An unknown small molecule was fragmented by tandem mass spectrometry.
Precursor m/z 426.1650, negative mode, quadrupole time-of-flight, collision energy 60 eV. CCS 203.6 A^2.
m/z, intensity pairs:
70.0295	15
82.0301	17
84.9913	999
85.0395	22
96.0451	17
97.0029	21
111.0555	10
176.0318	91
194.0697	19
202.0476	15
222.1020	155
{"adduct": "[M-H]-", "neutral_mass": "427.1719", "precursor_ion": "C20H23F3N3O4-", "fragments": "222.1020 C14H12N3-; 176.0318 C10H4F2N-; 84.9913 CF3O-", "formula": "C20H24F3N3O4", "rdbe": "9", "groups": "lactam, urea, benzene ring, trifluoromethyl", "smiles": "O=C(NCC1CCC2(CCC2)O1)NC1CCN(c2cccc(OC(F)(F)F)c2)C1=O"}
